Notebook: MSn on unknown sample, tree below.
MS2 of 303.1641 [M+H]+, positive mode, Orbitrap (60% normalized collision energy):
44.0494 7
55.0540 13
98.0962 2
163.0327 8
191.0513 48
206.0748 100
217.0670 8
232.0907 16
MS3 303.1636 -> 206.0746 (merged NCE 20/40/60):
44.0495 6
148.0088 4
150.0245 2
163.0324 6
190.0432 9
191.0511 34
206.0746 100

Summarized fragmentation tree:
C16H23N4S+ -(C6H11N)-> C10H12N3S+
1. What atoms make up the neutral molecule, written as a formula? C16H22N4S
2. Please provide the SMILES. CCc1cc2c(N3CCN(C4CCC4)CC3)ncnc2s1
